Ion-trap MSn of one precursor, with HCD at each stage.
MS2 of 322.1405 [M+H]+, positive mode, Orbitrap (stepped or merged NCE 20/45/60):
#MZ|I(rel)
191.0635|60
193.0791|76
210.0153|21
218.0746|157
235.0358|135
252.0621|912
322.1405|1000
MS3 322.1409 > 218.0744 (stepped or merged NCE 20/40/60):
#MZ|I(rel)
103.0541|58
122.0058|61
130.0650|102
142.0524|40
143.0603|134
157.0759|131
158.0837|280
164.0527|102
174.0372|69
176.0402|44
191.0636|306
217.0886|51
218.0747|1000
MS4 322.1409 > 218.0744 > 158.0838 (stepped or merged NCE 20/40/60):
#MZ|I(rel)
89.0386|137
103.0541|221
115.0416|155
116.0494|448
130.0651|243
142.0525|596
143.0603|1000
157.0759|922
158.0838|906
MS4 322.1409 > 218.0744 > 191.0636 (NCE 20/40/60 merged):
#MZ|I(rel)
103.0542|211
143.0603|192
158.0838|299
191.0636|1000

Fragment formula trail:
C16H24N3S2+ -(C5H12S)-> C11H12N3S+ -(CHN)-> C10H11N2S+
formula	C16H23N3S2
smiles	CC(C)CCSc1nc(N)c2c3c(sc2n1)CC(C)CC3
